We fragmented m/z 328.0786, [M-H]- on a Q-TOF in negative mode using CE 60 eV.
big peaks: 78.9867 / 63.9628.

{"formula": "C15H20ClNO3S", "name": "4-chloro-N-[(1R,2R)-2-methanesulfonylcyclohexyl]-3-methylbenzamide", "smiles": "Cc1cc(C(=O)NC2CCCCC2S(C)(=O)=O)ccc1Cl"}
